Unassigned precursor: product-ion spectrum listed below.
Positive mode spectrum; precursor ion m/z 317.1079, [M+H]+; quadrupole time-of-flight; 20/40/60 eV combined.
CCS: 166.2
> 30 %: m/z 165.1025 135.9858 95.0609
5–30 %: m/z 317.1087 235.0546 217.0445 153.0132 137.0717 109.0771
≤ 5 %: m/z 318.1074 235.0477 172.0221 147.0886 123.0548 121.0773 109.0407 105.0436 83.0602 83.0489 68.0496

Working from [M+H]+: M = 317.1079 - 1.0073 = 316.1006 Da.
Of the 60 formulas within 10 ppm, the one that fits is C15H16N4O2S (+3.9 ppm, RDBE 10).
Reading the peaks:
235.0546 C11H11N2O2S+, loss of C4H6N2
165.1025 C9H13N2O+, loss of C6H4N2OS
153.0132 C6H5N2OS+, loss of C9H12N2O
137.0717 C7H9N2O+, loss of C8H8N2OS
135.9858 C6H2NOS+, loss of C9H15N3O
109.0771 C6H9N2+, loss of C9H8N2O2S
95.0609 C5H7N2+, loss of C10H10N2O2S
Confirmed: C1(c2cnn(C)c2)OCCCC1NC(=O)c1sccc1C#N (C15H16N4O2S).
